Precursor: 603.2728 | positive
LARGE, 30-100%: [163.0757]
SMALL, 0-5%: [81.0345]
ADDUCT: [2M+H]+
FORMULA: C17H19NO4
SMILES: CC(NC(=O)CCc1ccco1)c1ccc2c(c1)OCCO2
INSTRUMENT: Bruker timsTOF Pro 2
COLLISION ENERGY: 60 eV
